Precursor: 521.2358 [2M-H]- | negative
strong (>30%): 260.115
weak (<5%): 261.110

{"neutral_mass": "261.1226", "formula": "C12H15N5O2", "fragments": "260.115 C12H14N5O2-", "instrument": "Bruker timsTOF Pro 2", "collision_energy": "20 eV", "ccs": "225.0"}
